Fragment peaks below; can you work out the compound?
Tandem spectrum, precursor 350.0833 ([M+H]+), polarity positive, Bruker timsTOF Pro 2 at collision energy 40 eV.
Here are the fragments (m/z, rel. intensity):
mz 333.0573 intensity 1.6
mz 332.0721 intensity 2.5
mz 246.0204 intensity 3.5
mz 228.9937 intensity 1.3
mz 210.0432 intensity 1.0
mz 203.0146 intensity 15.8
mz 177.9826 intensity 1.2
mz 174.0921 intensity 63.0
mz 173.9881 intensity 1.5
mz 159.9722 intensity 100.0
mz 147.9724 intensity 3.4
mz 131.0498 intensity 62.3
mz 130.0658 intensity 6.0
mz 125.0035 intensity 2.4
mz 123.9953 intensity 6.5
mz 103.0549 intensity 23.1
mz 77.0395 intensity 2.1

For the [M+H]+ case the neutral comes to 350.0833 - 1.0073 = 349.0760 Da.
Formula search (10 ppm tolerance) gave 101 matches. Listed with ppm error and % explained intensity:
C12H14ClF2N5O3 +2.0 ppm, 100%
C17H17Cl2N3O +3.3 ppm, 100%
C16H17ClN3O2P +3.8 ppm, 100%
Rather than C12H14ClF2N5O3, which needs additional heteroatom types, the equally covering C17H17Cl2N3O is selected (+3.3 ppm, RDBE 10).
Fragment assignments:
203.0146 C8H9Cl2N2+, loss of C9H9NO
174.0921 C11H12NO+, loss of C6H6Cl2N2
159.9722 C6H4Cl2N+, loss of C11H14N2O
131.0498 C9H7O+, loss of C8H11Cl2N3
130.0658 C9H8N+, loss of C8H10Cl2N2O
123.9953 C6H3ClN+, loss of C11H15ClN2O
103.0549 C8H7+, loss of C9H11Cl2N3O
Cleaved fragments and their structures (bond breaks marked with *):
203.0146 *CCN(*)Cc1ncc(Cl)cc1Cl
174.0921 *CCNC(=O)CC(*)c1ccccc1
159.9722 *Cc1ncc(Cl)cc1Cl
131.0498 *C(=O)CC(*)c1ccccc1
Thus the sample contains 1-[(3,5-dichloropyridin-2-yl)methyl]-7-phenyl-1,4-diazepan-5-one (C17H17Cl2N3O), drawn as O=C1CC(c2ccccc2)N(Cc2ncc(Cl)cc2Cl)CCN1.
